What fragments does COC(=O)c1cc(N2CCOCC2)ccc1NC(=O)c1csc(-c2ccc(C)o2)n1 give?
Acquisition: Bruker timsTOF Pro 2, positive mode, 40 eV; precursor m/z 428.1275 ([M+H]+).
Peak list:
major, >30%: m/z 192.0121 396.1016
moderate, 5-30%: m/z 120.0448 398.1006 368.1056 352.0740 164.0173 350.0602
Ion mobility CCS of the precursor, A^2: 212.0
